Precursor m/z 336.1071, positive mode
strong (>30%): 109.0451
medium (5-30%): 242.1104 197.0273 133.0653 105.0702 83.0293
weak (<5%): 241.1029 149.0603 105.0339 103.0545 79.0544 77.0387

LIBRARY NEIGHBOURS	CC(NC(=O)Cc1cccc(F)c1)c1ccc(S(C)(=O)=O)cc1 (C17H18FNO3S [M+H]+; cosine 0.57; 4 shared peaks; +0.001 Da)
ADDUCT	[M+H]+
FORMULA	C17H18FNO3S
SMILES	CN(Cc1cccc(F)c1)S(=O)(=O)c1ccc2c(c1)CCCO2
NAME	N-[(3-fluorophenyl)methyl]-N-methyl-3,4-dihydro-2H-1-benzopyran-6-sulfonamide
INSTRUMENT	Bruker timsTOF Pro 2
COLLISION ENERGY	20/40/60 eV combined
CCS	174.2
